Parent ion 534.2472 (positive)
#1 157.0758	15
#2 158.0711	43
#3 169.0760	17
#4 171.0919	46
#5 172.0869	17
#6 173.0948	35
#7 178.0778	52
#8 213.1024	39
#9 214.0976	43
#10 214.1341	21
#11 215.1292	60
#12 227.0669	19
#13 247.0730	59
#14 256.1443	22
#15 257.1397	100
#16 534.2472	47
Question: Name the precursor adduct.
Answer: [M+H]+
Question: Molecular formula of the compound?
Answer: C30H30F3N5O
Question: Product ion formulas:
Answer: 257.1397 C14H17N4O+, 215.1292 C12H15N4+, 213.1024 C13H13N2O+
Question: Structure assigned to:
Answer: ILK-IN-2
Question: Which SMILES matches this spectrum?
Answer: c1(-n2nc(-c3ccc(-c4ccc(C(F)(F)F)cc4)cc3)cc2CCC(=O)NC)ccc(N2CCNCC2)cc1
Question: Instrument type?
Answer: Orbitrap ID-X, MSn scans merged into one pseudo-MS2
Question: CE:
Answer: stepped or merged NCE 20/40/45/60
